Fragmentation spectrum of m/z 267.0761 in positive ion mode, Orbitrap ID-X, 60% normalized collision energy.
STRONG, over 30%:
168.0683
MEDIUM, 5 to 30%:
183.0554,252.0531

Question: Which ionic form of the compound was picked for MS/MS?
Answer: [M+H]+
Question: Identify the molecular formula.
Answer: C15H10N2O3
Question: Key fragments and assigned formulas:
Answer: 252.0531 C14H8N2O3+
Question: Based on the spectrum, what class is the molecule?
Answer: Indolonaphthyridine alkaloids
Question: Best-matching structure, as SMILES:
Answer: COc1c(O)c(=O)n2c3ccccc3c3ccnc1c32
Question: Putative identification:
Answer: Nigakinone
Question: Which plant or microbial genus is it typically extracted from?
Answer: Picrasma
